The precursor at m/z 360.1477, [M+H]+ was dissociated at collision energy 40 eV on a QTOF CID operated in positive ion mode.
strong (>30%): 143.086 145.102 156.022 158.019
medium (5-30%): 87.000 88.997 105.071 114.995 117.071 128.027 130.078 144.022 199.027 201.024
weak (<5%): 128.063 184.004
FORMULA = C19H22ClN3O2
SMILES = COc1ncc(CNC(=O)N2CC(Cc3cccc(C)c3)C2)cc1Cl
NAME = N-[(5-chloro-6-methoxypyridin-3-yl)methyl]-3-[(3-methylphenyl)methyl]azetidine-1-carboxamide
